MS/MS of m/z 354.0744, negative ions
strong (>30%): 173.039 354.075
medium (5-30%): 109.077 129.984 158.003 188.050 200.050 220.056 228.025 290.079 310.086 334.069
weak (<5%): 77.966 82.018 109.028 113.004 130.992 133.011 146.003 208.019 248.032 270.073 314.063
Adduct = [M-H]-
Formula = C12H16F3N3O4S
Fragments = 200.050 C7H10N3O2S-, 173.039 C6H9N2O2S-, 158.003 C4H4N3O2S-
Smiles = C1(C(F)(F)F)CN(S(=O)(=O)c2cn(C(C)C)cn2)CC1C(=O)O
Instrument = Bruker timsTOF Pro 2
Collision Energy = stepped 20/40/60 eV
Ccs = 166.7
